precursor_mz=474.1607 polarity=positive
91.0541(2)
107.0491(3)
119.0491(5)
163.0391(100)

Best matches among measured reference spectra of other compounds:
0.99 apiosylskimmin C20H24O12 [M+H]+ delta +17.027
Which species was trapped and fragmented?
[M+NH4]+
What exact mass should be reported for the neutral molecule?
456.1268
Assigned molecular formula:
C20H24O12
Identify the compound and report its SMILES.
O=c1ccc2ccc(OC3OC(COC4OCC(O)C(O)C4O)C(O)C(O)C3O)cc2o1
Known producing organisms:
Stellera chamaejasme
Instrument:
Orbitrap ID-X
Energy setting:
NCE 60%
